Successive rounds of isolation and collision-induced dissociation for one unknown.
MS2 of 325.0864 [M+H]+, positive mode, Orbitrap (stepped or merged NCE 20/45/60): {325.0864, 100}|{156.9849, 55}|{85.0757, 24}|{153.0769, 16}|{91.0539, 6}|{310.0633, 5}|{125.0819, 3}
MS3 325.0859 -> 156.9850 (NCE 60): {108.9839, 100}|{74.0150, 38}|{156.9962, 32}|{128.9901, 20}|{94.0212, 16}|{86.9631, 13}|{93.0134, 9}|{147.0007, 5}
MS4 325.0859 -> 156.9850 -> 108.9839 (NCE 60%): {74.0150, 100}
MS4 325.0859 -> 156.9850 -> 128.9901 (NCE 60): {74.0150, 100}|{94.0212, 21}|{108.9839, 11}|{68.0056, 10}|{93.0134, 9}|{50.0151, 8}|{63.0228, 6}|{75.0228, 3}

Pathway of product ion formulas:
C14H15ClFN4O2+ -(C7H12N4O)-> C7H3ClFO+ -(CHFO)-> C6H2Cl+
C14H15ClFN4O2+ -(C7H12N4O)-> C7H3ClFO+ -(CO)-> C6H3ClF+
Which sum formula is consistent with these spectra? C14H14ClFN4O2
Enter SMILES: COc1ncc(NC(=O)c2ccc(F)cc2Cl)c(N(C)C)n1
